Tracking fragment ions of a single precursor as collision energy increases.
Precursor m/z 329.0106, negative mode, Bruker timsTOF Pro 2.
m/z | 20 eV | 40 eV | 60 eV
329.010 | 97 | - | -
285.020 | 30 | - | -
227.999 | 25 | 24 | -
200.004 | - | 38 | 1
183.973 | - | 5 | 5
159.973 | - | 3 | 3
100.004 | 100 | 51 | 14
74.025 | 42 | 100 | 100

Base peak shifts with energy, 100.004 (C3H2NO3-) first, then 74.025 (C2H4NO2-) at the top of the ramp.
Which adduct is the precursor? [M-H]-
Major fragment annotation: 285.020 C12H11Cl2N2O2-; 227.999 C10H8Cl2NO-; 200.004 C9H8Cl2N-; 100.004 C3H2NO3-; 74.025 C2H4NO2-
What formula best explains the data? C13H12Cl2N2O4
What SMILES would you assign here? O=C(O)CNC(=O)C1CCN(c2ccc(Cl)c(Cl)c2)C1=O
